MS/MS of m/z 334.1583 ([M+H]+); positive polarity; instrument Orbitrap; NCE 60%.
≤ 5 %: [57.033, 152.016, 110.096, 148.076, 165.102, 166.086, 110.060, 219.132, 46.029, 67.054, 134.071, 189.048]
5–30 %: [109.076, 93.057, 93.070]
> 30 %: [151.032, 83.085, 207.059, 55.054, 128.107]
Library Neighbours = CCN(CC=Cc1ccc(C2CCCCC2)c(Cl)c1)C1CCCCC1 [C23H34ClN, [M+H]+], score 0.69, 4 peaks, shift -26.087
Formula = C17H23N3O2S
Smiles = CCC(=O)Nc1cccc(NC(=S)NC(=O)C2CCCCC2)c1
